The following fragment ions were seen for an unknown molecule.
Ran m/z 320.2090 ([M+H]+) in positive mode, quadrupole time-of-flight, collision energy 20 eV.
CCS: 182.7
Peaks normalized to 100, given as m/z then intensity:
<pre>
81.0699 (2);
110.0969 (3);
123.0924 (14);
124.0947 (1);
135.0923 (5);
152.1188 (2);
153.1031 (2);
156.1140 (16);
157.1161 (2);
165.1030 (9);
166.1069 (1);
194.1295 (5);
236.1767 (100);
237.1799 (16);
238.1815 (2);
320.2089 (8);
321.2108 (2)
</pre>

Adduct [M+H]+ -> M = 320.2090 - 1.0073 = 319.2017 Da
Tolerance 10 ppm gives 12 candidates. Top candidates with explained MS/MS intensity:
C13H26FN5O3 -0.8 ppm, 32%
C14H30N3O3P -2.4 ppm, 22%
C16H25N5O2 +2.8 ppm, 88%
C11H26ClN9 +5.5 ppm, 75%
C13H29N5O2S -7.7 ppm, 21%
The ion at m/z 156.1140 discriminates the candidates: C16H25N5O2 gives C7H14N3O+, while C11H26ClN9 offers no subformula.
Going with C16H25N5O2 here - most fragments fit it, +2.8 ppm off, RDBE 7.
The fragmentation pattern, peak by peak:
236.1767 C13H22N3O+, loss of C3H4N2O
194.1295 C10H16N3O+, loss of C6H10N2O
165.1030 C9H13N2O+, loss of C7H13N3O
156.1140 C7H14N3O+, loss of C9H12N2O
123.0924 C7H11N2+, loss of C9H15N3O2
Thus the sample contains N-[(5-tert-butyl-1,2,4-oxadiazol-3-yl)methyl]-1-(5-methyl-1,2,4-oxadiazol-3-yl)cyclohexan-1-amine (C16H25N5O2), drawn as Cc1nc(C2(NCc3noc(C(C)(C)C)n3)CCCCC2)no1.
